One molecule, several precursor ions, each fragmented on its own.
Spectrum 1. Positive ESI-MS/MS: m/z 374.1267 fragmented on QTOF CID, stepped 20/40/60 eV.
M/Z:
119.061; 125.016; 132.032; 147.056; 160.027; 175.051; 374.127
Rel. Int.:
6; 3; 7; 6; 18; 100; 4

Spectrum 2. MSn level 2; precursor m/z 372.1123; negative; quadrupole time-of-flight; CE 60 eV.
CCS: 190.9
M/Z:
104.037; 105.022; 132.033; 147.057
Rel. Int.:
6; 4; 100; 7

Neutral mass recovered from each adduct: 373.1194 from 374.1267 as [M+H]+; 373.1196 from 372.1123 as [M-H]-.
Candidate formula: C19H20ClN3O3. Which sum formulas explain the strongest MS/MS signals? from the [M+H]+ precursor, 175.051 C9H7N2O2+; 147.056 C8H7N2O+; 119.061 C7H7N2+. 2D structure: COc1cccc2c(C(=O)NC(C)(CO)Cc3ccc(Cl)cc3)cnn12. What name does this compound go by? N-{2-[(4-chlorophenyl)methyl]-1-hydroxypropan-2-yl}-7-methoxypyrazolo[1,5-a]pyridine-3-carboxamide.
